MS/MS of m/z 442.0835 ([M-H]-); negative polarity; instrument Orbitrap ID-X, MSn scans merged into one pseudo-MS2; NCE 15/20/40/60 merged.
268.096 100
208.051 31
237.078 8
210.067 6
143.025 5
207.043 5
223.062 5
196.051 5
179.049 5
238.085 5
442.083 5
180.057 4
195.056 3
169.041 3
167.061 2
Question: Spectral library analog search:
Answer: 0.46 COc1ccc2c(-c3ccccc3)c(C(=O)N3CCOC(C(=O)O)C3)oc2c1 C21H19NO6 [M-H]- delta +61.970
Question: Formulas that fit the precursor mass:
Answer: C21H19Cl2N5O2 (-1.8 ppm), C27H16ClF2NO (+4.4 ppm), C18H20Cl2FN5O3 (-4.4 ppm); 152 CHNOPSFCl formulas within 5 ppm
Question: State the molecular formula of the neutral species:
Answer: C21H19Cl2N5O2
Question: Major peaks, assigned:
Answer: 237.078 C13H9N4O-; 223.062 C12H7N4O-; 210.067 C12H8N3O-; 208.051 C12H6N3O-
Question: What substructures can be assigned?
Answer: alcohol, benzene ring, pyridine, pyrazole, aryl chloride
Question: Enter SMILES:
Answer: n1cc(Cl)c(C(C)Oc2ccc3[nH]nc(C=Cc4cnn(CCO)c4)c3c2)c(Cl)c1
